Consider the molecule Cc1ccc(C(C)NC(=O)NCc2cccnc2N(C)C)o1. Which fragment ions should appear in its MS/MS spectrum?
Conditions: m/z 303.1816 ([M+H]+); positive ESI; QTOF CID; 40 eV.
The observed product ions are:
strong (>30%): 92.051 109.066 135.092
medium (5-30%): 123.092 178.099
weak (<5%): 79.055 81.071 91.055
